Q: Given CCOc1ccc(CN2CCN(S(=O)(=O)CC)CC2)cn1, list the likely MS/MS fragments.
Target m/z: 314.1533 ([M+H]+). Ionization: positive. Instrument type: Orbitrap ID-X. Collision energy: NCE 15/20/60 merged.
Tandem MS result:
314.1537:84 205.1011:41 136.0755:999 108.0440:888 80.0491:91 53.0383:43
